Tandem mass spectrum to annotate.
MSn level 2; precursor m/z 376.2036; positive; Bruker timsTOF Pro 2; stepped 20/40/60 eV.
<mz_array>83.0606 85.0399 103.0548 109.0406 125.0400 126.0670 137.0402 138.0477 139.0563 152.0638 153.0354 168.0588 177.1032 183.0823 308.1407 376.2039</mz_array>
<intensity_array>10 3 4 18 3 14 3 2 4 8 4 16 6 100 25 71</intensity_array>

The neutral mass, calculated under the [M+H]+ assumption, is 376.2036 - 1.0073 = 375.1963 Da.
Exam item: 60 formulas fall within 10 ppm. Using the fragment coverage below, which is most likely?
C20H26FN3O3 +1.3 ppm, 100%
C16H25N9S +2.6 ppm, 100%
C13H23F2N9O2 +5.5 ppm, 100%
Tie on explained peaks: C20H26FN3O3 vs C16H25N9S. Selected C20H26FN3O3 at +1.3 ppm, RDBE 9.
With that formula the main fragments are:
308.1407 C15H19FN3O3+, loss of C5H8
183.0823 C10H12FO2+, loss of C10H15N3O
153.0354 C8H6FO2+, loss of C12H21N3O
139.0563 C8H8FO+, loss of C12H19N3O2
83.0606 C4H7N2+, loss of C16H20FNO3
Fragmentation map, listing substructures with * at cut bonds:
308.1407 *n1ncc(C(=O)NC(C)c2cc(OC)c(OC)cc2F)c1C
183.0823 *C(C)c1cc(OC)c(OC)cc1F
153.0354 *c1cc(OC)c(OC)cc1F
83.0606 *c1cnn(*)c1C
Structure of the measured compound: 1-cyclopentyl-N-[1-(2-fluoro-4,5-dimethoxyphenyl)ethyl]-5-methyl-1H-pyrazole-4-carboxamide, C20H26FN3O3, COc1cc(F)c(C(C)NC(=O)c2cnn(C3CCCC3)c2C)cc1OC.
